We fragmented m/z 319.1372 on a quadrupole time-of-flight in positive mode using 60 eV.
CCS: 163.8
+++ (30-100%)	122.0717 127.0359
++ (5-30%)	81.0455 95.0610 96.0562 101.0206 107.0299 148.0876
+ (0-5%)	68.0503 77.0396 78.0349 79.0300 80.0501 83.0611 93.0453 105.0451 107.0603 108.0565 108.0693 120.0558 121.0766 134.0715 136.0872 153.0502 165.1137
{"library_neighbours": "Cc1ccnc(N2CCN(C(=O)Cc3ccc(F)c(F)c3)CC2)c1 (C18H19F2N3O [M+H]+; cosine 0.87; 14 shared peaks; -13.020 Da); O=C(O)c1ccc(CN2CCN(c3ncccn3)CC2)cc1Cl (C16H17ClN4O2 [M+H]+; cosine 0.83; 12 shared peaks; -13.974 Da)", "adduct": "[M+H]+", "neutral_mass": "318.1292", "formula": "C16H16F2N4O", "fragments": "134.0715 C7H8N3+, 127.0359 C7H5F2+, 122.0717 C6H8N3+, 120.0558 C6H6N3+, 96.0562 C4H6N3+", "smiles": "O=C(Cc1ccc(F)c(F)c1)N1CCN(c2cccnn2)CC1"}
